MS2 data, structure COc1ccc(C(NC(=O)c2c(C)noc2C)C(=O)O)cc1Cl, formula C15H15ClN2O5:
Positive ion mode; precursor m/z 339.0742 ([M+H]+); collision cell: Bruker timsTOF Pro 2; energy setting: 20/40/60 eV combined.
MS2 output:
strong (>30%): 339.0759
medium (5-30%): 199.0167 124.0400 170.0365 171.0200 143.0262 164.0467 141.0653 149.0244 77.0394 108.0575 97.0291
CCS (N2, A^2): 185.4
